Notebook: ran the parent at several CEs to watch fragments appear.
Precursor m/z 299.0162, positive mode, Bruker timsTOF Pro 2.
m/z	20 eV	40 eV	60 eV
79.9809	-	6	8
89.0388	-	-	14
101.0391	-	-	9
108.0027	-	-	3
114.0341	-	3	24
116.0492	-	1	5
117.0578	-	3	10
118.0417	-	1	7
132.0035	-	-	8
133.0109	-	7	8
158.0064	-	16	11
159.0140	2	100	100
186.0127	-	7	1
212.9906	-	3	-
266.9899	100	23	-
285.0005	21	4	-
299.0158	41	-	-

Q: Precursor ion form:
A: [M+H]+
Q: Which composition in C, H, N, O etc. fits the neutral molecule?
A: C11H10N2O4S2
Q: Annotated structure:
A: COC(=O)c1nc(-c2ccc(S(N)(=O)=O)cc2)cs1
